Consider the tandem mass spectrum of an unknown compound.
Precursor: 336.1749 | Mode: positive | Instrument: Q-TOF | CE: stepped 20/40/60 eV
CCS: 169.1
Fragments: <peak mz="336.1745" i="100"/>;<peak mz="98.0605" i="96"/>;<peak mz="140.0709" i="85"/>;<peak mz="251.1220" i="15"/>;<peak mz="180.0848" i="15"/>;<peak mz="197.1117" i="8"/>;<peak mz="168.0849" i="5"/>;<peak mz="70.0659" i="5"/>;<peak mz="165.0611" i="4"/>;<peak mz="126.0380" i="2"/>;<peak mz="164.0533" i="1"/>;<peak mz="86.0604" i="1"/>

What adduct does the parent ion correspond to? [M+H]+. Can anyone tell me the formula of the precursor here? C17H26N3O2S+. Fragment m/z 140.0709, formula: C7H10NO2+. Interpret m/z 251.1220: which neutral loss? C4H7NO. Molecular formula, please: C17H25N3O2S. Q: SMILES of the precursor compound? C1CCC(=O)N1CCC(=O)N1CCCC(c2nc(C)c(C)s2)C1.
